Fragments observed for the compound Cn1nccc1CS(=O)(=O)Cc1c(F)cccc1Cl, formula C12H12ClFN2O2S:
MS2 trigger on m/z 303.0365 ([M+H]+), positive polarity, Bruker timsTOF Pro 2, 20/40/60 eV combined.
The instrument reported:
- +++ 30-100%: 95.0612 96.0687 [C5H8N2+]
- ++ 5-30%: 239.0752 303.0370 [C12H13ClFN2O2S+]
Collision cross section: 164.1
